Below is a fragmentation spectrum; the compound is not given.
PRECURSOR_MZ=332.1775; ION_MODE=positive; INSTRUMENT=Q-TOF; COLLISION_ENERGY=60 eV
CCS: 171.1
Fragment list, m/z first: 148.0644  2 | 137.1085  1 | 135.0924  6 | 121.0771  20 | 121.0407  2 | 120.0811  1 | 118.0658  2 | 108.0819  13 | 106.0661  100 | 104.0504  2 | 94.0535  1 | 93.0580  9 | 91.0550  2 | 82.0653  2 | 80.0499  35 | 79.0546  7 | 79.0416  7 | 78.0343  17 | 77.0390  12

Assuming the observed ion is [M+H]+, M is 332.1775 - 1.0073 = 331.1702 Da.
Against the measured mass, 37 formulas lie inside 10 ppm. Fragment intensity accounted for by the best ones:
C11H22FN9S -0.2 ppm, 100%
C18H22FN3O2 +1.9 ppm, 100%
C10H21N9O4 -4.3 ppm, 100%
C21H21N3O +5.3 ppm, 100%
Tied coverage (C18H22FN3O2 / C10H21N9O4). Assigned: C18H22FN3O2 | +1.9 ppm | RDBE 9
Reading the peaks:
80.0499 C5H6N+, loss of C13H17FN2O2
79.0546 C6H7+, loss of C12H16FN3O2
79.0416 C5H5N+, loss of C13H18FN2O2
78.0343 C5H4N+, loss of C13H19FN2O2
77.0390 C6H5+, loss of C12H18FN3O2; phenyl
Substructures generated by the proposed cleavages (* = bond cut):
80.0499 *c1cccnc1
79.0546 *c1cccc(*)c1
79.0416 *c1cccnc1
78.0343 *c1cccnc1
Structure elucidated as CC(CNC(=O)N(C)C(C)c1cccnc1)Oc1cccc(F)c1; its formula is C18H22FN3O2.
